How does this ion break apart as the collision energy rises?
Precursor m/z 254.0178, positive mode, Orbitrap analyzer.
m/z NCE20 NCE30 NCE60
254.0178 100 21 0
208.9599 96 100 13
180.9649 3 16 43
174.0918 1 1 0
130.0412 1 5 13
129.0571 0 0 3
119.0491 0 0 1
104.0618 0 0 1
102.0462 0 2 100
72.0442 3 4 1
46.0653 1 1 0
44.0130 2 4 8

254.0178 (C11H13BrNO+) dominates at low energy and 102.0462 (C8H6+) at high energy.
adduct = [M+H]+
fragments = 208.9599 C9H6BrO+, 180.9649 C8H6Br+, 130.0412 C9H6O+, 102.0462 C8H6+
formula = C11H12BrNO
smiles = CCNC(=O)C=Cc1cccc(Br)c1
name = Cinromide
